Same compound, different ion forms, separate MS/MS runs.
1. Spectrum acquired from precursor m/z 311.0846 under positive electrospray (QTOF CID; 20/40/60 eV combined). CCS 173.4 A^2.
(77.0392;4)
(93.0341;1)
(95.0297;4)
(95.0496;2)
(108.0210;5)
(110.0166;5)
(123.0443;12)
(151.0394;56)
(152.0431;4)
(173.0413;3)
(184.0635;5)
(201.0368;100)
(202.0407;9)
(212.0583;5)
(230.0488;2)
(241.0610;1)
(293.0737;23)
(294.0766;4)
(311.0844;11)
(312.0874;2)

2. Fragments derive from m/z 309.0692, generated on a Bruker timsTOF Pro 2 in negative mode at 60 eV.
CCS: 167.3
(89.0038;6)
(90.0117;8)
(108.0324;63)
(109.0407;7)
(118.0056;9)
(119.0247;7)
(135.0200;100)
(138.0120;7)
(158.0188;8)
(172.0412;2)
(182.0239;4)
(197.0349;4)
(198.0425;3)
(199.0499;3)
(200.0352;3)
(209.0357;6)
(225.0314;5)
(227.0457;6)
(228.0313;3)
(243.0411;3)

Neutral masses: 310.0773 from 311.0846 as [M+H]+; 310.0765 from 309.0692 as [M-H]-.
Give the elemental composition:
C14H12F2N2O4
Can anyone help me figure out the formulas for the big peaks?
from the [M+H]+ precursor, 293.0737 C14H11F2N2O3+; 201.0368 C9H7F2O3+; 184.0635 C11H8N2O+; 151.0394 C8H7O3+; 123.0443 C7H7O2+
SMILES:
COc1cc(C(=O)Nc2cnccc2O)ccc1OC(F)F
